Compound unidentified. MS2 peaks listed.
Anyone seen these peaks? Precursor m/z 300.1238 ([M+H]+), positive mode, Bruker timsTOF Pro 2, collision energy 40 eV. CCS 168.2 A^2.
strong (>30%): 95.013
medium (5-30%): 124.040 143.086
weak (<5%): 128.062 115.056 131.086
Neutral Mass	299.1158
Precursor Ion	C17H18NO4+
Fragments	143.086 C11H11+; 128.062 C10H8+; 124.040 C6H6NO2+; 95.013 C5H3O2+
Formula	C17H17NO4
Rdbe	10
Groups	carboxylic acid; amide; benzene ring; piperidine; furan
Smiles	O=C(c1ccco1)N1CCC(C(=O)O)(c2ccccc2)CC1
